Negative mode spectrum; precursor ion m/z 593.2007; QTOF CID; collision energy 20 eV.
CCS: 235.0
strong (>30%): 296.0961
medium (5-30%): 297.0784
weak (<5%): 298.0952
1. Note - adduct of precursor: [2M-H]-
2. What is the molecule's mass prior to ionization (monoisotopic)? 297.1035
3. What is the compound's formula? C14H19NO4S
4. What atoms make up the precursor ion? C28H37N2O8S2-
5. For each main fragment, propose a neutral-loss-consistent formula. 296.0961 C14H18NO4S-
